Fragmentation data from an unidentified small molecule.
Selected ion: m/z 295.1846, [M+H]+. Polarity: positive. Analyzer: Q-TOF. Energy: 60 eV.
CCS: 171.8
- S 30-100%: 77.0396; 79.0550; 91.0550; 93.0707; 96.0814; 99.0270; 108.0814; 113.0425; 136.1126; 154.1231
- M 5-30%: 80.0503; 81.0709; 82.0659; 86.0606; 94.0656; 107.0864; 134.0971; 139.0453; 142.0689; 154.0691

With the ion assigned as [M+H]+, the free molecule has mass 295.1846 - 1.0073 = 294.1773.
Considering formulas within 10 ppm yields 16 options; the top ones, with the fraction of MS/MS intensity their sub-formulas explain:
C11H21F3N6 -2.2 ppm, 59%
C16H26N2OS +2.5 ppm, 100%
C13H24F2N2O3 +6.2 ppm, 50%
C9H23FN8S +7.8 ppm, 77%
We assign C16H26N2OS, which fits the MS/MS peaks best (+2.5 ppm; RDBE = 5).
Fragment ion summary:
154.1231 C9H16NO+, loss of C7H11NS
136.1126 C9H14N+, loss of C7H13NOS
108.0814 C7H10N+, loss of C9H17NOS
96.0814 C6H10N+, loss of C10H17NOS
91.0550 C7H7+, loss of C9H20N2OS
79.0550 C6H7+, loss of C10H20N2OS
77.0396 C6H5+, loss of C10H22N2OS
Give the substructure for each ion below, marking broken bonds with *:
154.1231 *CN1CCC(O)CC12CCC2
136.1126 *CN1CCC(*)CC12CCC2
Structure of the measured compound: 5-[(4-tert-butyl-1,3-thiazol-2-yl)methyl]-5-azaspiro[3.5]nonan-8-ol, C16H26N2OS, CC(C)(C)c1csc(CN2CCC(O)CC23CCC3)n1.
